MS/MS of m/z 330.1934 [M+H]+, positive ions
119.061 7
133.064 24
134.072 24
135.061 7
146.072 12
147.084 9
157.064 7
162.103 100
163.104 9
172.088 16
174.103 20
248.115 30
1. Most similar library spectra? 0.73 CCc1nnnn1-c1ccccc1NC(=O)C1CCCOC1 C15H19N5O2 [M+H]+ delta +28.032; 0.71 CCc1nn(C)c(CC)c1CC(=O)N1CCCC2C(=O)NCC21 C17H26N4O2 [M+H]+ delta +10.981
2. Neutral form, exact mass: 329.1852
3. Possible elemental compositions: C9H25ClFN9O (+2.0 ppm), C16H28ClN3O2 (-2.7 ppm), C17H23N5O2 (+2.9 ppm), C12H23F4N5O (+6.8 ppm), C11H28ClN5O4 (+9.5 ppm); 25 CHNOPSFCl formulas within 10 ppm
4. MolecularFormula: C17H23N5O2
5. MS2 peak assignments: 248.115 C11H14N5O2+
6. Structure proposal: CCc1nnnn1-c1ccccc1NC(=O)COC1CCCCC1
7. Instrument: Bruker timsTOF Pro 2
8. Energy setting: 20/40/60 eV combined
9. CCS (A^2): 183.8
